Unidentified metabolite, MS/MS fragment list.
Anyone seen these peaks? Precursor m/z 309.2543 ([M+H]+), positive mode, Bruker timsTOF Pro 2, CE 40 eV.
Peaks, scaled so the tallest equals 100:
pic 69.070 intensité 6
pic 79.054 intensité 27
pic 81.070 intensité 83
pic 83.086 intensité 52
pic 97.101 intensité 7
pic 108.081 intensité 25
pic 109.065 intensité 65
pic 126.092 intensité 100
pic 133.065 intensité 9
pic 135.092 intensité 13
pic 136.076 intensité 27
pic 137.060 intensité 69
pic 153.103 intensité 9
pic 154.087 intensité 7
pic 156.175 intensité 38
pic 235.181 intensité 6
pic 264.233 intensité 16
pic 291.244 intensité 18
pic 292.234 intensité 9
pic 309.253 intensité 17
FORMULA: C18H32N2O2
SMILES: C(C)(C)CC1CCCCCN1C(=O)C1CCC(C(N)=O)CC1
NAME: 4-[2-(2-methylpropyl)azepane-1-carbonyl]cyclohexane-1-carboxamide
